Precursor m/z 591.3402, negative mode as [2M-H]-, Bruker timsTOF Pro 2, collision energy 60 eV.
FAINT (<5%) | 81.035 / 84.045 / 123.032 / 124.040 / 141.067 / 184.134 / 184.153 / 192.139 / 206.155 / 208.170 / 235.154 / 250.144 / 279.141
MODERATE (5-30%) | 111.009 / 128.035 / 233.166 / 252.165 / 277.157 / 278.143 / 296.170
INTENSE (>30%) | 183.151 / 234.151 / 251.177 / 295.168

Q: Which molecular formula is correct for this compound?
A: C15H24N2O4
Q: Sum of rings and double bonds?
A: 5
Q: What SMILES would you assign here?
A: NC(=O)CN(CCC1CCCCC1)C(=O)C1CC1C(=O)O
